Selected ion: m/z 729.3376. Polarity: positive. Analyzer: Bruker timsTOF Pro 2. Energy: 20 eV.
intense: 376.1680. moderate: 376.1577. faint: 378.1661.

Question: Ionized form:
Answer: [2M+Na]+
Question: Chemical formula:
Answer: C20H23N3O3
